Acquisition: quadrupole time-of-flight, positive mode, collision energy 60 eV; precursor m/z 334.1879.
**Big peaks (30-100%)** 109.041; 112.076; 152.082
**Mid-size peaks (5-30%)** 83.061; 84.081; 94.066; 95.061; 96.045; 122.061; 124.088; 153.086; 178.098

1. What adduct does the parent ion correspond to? [M+H]+
2. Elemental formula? C16H23N5O3
3. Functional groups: amide, lactam, methoxy, aniline nitrogen, piperazine, pyrimidine
4. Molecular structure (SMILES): COc1ccnc(N2CCN(C(=O)C3CCN(C)C(=O)C3)CC2)n1
5. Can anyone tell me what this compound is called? 4-[4-(4-methoxypyrimidin-2-yl)piperazine-1-carbonyl]-1-methylpiperidin-2-one
